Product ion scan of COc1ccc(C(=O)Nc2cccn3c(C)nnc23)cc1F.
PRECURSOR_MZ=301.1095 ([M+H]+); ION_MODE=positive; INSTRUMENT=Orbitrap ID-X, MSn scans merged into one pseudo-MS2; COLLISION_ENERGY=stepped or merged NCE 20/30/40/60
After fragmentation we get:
301.1092[96] (C15H14FN4O2+),283.0990[100] (C15H12FN4O+),268.0755[19] (C14H9FN4O+),242.0724[29],240.0806[27],227.0490[10],153.0459[10],153.0344[72] (C8H6FO2+),151.0427[22] (C8H6FNO+),123.0351[12],110.0161[10] (C6H3FO+),75.0228[16] (C6H3+)
